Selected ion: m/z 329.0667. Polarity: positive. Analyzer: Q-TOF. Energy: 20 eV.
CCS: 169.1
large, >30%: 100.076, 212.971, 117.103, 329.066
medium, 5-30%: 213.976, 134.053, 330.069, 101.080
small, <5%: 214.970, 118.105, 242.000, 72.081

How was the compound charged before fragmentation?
[M+H]+
What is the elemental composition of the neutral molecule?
C14H18BrFN2O
Give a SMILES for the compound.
CC(C)(CNC1CCc2c(F)cc(Br)cc21)C(N)=O
